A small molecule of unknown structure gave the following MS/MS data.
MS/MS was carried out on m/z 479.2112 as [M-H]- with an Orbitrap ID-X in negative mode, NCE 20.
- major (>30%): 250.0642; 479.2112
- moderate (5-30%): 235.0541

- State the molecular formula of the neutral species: C26H32N4O3S
- Deduced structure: Cc1cc(C)c(NC(=O)C2CCN(S(=O)(=O)c3c(C)nn(-c4ccccc4)c3C)CC2)c(C)c1
- Which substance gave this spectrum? 1-[(3,5-DIMETHYL-1-PHENYL-1H-PYRAZOL-4-YL)SULFONYL]-N-(2,4,6-TRIMETHYLPHENYL)PIPERIDINE-4-CARBOXAMIDE
